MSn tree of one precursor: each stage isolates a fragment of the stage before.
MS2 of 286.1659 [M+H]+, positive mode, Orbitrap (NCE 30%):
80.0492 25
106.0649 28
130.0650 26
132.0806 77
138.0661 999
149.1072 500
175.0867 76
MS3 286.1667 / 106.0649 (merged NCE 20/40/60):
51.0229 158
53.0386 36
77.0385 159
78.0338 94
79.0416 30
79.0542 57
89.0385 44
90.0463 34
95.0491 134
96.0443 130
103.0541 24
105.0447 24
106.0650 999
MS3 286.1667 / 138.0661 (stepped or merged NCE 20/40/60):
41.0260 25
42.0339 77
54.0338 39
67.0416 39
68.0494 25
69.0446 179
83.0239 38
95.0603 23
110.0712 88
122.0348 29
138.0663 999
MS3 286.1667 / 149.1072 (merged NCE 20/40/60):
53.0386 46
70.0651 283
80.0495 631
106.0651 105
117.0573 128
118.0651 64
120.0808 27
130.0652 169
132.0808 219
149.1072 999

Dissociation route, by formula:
C15H20N5O+, minus C8H12N4O gives C7H8N+
C15H20N5O+, minus C9H12N2 gives C6H8N3O+
C15H20N5O+, minus C6H7N3O gives C9H13N2+
1. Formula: C15H19N5O
2. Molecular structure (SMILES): Cc1cc(NC(=O)N2CCCC2c2cccnc2)n(C)n1
